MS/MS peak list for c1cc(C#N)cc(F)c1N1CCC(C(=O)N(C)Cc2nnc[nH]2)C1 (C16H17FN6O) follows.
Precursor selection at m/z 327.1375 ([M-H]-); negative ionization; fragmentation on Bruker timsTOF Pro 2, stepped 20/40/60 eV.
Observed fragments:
# TALL, > 30 %
135.036 [C7H4FN2-],191.094 [C9H11N4O-],327.137 [C16H16FN6O-]
# MEDIUM, 5–30 %
98.062 [C5H8NO-],111.068 [C4H7N4-],115.030 [C7H3N2-],195.056 [C12H7N2O-],226.098 [C13H12N3O-],246.105 [C13H13FN3O-],307.132 [C16H15N6O-]
# SHORT, ≤ 5 %
110.061 [C6H8NO-],172.052
